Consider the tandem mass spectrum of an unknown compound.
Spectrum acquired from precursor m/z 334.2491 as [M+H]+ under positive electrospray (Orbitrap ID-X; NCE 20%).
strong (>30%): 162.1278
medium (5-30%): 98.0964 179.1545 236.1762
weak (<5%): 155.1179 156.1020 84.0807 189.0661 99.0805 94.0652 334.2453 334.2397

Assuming [M+H]+, subtracting the adduct gives 334.2491 - 1.0073 = 333.2418 Da for the neutral.
Searched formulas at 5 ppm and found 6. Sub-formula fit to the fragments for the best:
C19H31N3O2 +0.6 ppm, 99%
C12H31N9S -1.5 ppm, 22%
C16H32FN3O3 -2.8 ppm, 22%
Checked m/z 236.1762 again - fits C13H22N3O+ under C19H31N3O2, nothing fits under C12H31N9S.
Most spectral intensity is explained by C19H31N3O2; it sits at +0.6 ppm with RDBE 6.
Annotated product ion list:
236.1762 C13H22N3O+, loss of C6H10O
179.1545 C11H19N2+, loss of C8H13NO2
162.1278 C11H16N+, loss of C8H16N2O2
155.1179 C8H15N2O+, loss of C11H17NO
98.0964 C6H12N+, loss of C13H20N2O2
Which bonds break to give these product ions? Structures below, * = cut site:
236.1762 *NCC(=O)N1CCCCCC1c1cccn1C
179.1545 *N1CCCCCC1c1cccn1C
162.1278 *CCCCCC(*)c1cccn1C
155.1179 *NCC(=O)N1CCCCCC1*
All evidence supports C19H31N3O2 with the connectivity Cn1cccc1C1CCCCCN1C(=O)CNC(=O)CC(C)(C)C.
